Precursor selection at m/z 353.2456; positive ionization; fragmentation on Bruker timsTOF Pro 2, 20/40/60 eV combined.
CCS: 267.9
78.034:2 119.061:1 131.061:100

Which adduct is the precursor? [M+H]+
Monoisotopic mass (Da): 352.2375
So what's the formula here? C20H28N6
Write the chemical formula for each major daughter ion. 131.061 C8H7N2+
Top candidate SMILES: CN(Cc1cnc2ccccn12)CC1CCCN(C)C1c1cnn(C)c1
